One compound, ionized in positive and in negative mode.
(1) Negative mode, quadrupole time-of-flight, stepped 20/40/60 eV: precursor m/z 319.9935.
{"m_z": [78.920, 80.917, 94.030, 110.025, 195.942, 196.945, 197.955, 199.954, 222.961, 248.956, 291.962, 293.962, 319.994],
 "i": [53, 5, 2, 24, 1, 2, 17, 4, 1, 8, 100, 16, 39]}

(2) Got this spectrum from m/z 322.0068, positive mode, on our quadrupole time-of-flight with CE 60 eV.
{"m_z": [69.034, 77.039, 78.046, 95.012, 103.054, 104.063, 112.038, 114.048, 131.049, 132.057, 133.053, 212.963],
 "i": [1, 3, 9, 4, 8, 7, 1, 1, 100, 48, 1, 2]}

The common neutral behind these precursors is 321.0008 from 319.9935 as [M-H]-; 320.9995 from 322.0068 as [M+H]+.
So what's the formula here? C14H12BrNO3. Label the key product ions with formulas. from the [M+H]+ precursor, 132.057 C9H8O+, 131.049 C9H7O+, 104.063 C8H8+, 103.054 C8H7+, 78.046 C6H6+. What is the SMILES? C1CC(NC(=O)c2ccoc2)c2cccc(Br)c2O1.
